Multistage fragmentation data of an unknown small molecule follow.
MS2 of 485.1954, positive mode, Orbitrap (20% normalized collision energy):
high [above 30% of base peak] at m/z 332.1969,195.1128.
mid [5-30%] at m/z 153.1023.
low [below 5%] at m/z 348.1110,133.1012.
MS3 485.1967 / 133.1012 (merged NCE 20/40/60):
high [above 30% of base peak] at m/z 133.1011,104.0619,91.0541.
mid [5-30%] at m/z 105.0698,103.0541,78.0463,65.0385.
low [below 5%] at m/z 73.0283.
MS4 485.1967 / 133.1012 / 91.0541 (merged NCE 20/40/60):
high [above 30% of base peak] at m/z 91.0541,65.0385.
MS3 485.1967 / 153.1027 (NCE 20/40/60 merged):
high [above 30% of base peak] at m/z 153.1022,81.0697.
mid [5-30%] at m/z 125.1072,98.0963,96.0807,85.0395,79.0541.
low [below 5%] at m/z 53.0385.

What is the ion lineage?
C25H30ClN4O4+, minus C17H17ClN2O3 gives C8H13N2O+
Question: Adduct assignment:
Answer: [M+H]+
Question: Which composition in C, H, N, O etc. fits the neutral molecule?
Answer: C25H29ClN4O4
Question: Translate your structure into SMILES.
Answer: c1(OCC)ccc(NC(=O)CC2C(=O)NC3CCCCC3N2C(=O)Nc2cccc(Cl)c2)cc1
